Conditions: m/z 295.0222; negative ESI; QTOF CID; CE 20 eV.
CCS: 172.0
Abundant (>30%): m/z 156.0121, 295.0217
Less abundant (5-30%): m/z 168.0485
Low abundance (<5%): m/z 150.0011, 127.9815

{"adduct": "[M-H]-", "neutral_mass": "296.0289", "formula": "C12H12N2O3S2", "fragments": "156.0121 C6H6NO2S-, 150.0011 C7H4NOS-, 127.9815 C4H2NO2S-", "groups": "ester; amide; thiophene; thiazole", "smiles": "CCOC(=O)c1csc(CNC(=O)c2ccsc2)n1", "name": "ethyl 2-{[(thiophen-3-yl)formamido]methyl}-1,3-thiazole-4-carboxylate"}
